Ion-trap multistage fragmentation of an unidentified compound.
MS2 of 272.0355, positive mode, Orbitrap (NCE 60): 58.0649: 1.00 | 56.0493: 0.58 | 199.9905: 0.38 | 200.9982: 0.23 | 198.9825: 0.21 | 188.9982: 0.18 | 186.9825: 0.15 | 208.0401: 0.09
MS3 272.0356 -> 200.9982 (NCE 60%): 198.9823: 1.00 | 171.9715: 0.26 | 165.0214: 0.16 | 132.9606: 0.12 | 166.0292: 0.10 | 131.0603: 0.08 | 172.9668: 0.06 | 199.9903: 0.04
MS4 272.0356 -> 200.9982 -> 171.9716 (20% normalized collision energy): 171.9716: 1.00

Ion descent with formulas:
C11H12Cl2N3O+ -(C3H5NO)-> C8H7Cl2N2+ -(CH3N)-> C7H4Cl2N+
adduct	[M+H]+
formula	C11H11Cl2N3O
class	Carboxylic acids and derivatives / Amino acids, peptides, and analogues
smiles	O=C1Nc2cc(Cl)c(Cl)cc2N2CCNCC12
name	(Rac)-WAY-161503
